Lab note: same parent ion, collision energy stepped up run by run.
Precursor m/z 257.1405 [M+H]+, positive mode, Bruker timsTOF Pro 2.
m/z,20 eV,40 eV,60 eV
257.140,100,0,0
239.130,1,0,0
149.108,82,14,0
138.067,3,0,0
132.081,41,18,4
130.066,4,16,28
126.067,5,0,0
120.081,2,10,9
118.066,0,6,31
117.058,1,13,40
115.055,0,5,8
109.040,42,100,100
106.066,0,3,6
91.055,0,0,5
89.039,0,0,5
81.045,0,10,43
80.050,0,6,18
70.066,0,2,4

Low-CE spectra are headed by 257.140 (C14H17N4O+); high-CE spectra are headed by 109.040 (C5H5N2O+).
Question: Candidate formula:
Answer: C14H16N4O
Question: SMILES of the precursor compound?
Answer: C(=O)(c1c[nH]c(C)n1)N1CCCC1c1cccnc1
